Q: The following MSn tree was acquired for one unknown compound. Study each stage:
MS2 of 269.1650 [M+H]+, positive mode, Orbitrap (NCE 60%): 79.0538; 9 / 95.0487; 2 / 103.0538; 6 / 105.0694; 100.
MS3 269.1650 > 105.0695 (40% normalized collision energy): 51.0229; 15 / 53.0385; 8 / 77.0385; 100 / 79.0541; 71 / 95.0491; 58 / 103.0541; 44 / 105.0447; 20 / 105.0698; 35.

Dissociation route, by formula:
C17H21N2O+ -(C9H12N2O)-> C8H9+
- Which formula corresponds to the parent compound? C17H20N2O
- What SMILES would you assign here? O=C(NCCc1ccccc1)NCCc1ccccc1
- Exam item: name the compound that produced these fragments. 1,3-Diphenethylurea
